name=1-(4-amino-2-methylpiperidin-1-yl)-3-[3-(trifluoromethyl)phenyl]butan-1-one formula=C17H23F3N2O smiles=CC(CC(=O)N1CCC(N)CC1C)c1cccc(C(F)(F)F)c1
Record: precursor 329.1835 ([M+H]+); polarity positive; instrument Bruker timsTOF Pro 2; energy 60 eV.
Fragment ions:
MAJOR (>30%)	159.0418 [C8H6F3+]	153.0513 [C9H7F2+]	133.0453 [C9H6F+]
MODERATE (5-30%)	173.0580 [C9H8F3+]	144.0448	120.0809 [C8H10N+]	109.0447 [C7H6F+]	98.0964 [C6H12N+]
CCS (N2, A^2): 172.1
